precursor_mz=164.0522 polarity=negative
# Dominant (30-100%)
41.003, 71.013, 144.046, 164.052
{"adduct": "[M-H]-", "formula": "C6H9F2NO2", "fragments": "71.013 C3H3O2-, 41.003 C2HO-", "groups": "carboxylic acid, tertiary amine", "smiles": "C1C(C(=O)O)CN1CC(F)F", "name": "1-(2,2-difluoroethyl)azetidine-3-carboxylic acid", "instrument": "Orbitrap ID-X", "collision_energy": "NCE 30%"}
